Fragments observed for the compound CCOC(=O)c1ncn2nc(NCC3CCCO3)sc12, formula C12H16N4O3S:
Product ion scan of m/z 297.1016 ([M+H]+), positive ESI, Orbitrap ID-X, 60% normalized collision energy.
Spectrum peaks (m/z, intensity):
[43.018, 70] C2H3O+; [57.070, 49] C4H9+; [67.054, 90] C5H7+; [85.065, 100] C5H9O+; [185.014, 30]; [269.070, 20] C10H13N4O3S+
